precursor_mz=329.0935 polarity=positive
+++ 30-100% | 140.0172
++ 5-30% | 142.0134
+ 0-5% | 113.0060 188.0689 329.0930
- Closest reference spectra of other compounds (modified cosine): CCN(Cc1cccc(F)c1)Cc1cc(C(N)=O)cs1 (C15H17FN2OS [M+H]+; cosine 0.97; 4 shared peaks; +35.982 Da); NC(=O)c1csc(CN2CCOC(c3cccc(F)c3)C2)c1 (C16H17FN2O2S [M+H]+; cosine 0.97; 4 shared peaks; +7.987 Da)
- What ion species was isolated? [M+H]+
- neutral_monoisotopic_mass: 328.0857
- Formulas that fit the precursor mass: C10H18F5O4P (-0.2 ppm), C15H15F3N2OS (+1.5 ppm), C13H17F4O3P (+3.3 ppm), C13H9FN8O2 (+9.1 ppm); 82 CHNOPSFCl formulas within 10 ppm
- what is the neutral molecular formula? C15H15F3N2OS
- Determine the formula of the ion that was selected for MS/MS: C15H16F3N2OS+
- Structure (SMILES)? c1(C(F)(F)F)ccc(CN(C)Cc2cc(C(N)=O)cs2)cc1
- Instrument: Bruker timsTOF Pro 2
- Which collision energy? 20 eV
- CCS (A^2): 177.6
